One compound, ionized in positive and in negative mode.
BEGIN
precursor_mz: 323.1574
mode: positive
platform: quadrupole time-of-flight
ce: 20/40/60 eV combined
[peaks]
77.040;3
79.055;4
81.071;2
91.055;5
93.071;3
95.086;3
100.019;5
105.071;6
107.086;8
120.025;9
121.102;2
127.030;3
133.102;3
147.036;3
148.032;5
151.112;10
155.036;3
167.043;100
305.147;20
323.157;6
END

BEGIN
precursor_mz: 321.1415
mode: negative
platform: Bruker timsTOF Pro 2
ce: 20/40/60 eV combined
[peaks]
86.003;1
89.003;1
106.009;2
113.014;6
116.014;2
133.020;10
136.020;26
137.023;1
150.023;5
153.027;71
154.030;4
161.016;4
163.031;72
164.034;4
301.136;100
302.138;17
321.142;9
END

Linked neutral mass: 322.1501 from 323.1574 as [M+H]+; 322.1488 from 321.1415 as [M-H]-
1. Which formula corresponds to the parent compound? C17H20F2N2O2
2. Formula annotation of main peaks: from the [M+H]+ precursor, 305.147 C17H19F2N2O+; 167.043 C8H5F2N2+
3. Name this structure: 3,5-difluoro-4-[({1-hydroxy-8-oxaspiro[4.5]decan-2-yl}methyl)amino]benzonitrile
4. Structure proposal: N#Cc1cc(F)c(NCC2CCC3(CCOCC3)C2O)c(F)c1
